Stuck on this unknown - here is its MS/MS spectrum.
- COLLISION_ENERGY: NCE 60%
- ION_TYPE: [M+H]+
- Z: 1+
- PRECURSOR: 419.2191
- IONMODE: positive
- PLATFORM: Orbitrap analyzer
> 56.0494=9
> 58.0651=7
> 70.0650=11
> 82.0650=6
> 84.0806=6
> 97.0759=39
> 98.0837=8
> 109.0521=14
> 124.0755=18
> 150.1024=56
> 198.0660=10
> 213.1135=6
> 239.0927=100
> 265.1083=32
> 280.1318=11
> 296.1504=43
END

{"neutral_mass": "418.2117", "precursor_ion": "C23H27N6O2+", "fragments": "296.1504 C16H18N5O+, 265.1083 C15H13N4O+, 239.0927 C13H11N4O+, 150.1024 C8H12N3+, 124.0755 C7H10NO+, 109.0521 C6H7NO+, 97.0759 C5H9N2+, 70.0650 C4H8N+", "formula": "C23H26N6O2", "rdbe": "14", "groups": "methoxy, tertiary amine, urea, benzene ring, piperazine", "smiles": "COc1ccccc1NC(=O)Nc1cccc(-c2ccc(N3CCN(C)CC3)nn2)c1"}
